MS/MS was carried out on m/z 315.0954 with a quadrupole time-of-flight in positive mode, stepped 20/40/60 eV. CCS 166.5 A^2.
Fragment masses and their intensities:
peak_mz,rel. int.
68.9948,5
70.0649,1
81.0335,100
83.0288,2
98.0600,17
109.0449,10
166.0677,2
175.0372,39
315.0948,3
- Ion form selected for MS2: [M+H]+
- What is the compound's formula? C14H13F3N2O3
- Propose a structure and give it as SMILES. O=C(NCc1ccc(OC(F)(F)F)cc1)NCc1ccco1
- Name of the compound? 3-[(furan-2-yl)methyl]-1-{[4-(trifluoromethoxy)phenyl]methyl}urea
